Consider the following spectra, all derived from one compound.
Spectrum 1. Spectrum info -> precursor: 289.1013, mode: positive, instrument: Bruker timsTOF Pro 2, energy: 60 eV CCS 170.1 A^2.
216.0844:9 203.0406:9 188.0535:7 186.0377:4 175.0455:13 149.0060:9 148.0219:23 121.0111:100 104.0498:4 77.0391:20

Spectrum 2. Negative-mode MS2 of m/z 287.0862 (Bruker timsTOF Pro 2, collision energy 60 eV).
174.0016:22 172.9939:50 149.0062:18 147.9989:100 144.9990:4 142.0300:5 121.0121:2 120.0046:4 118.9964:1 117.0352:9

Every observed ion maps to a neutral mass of 288.0940 from 289.1013 as [M+H]+, 288.0935 from 287.0862 as [M-H]-.
Question: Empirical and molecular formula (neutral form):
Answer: C15H16N2O2S
Question: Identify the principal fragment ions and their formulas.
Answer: from the [M+H]+ precursor, 203.0406 C11H9NOS+; 175.0455 C10H9NS+; 148.0219 C8H6NS+; 121.0111 C7H5S+; 77.0391 C6H5+
Question: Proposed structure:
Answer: NC(=O)c1cc(-c2csc(C3CCCC3)n2)ccc1O
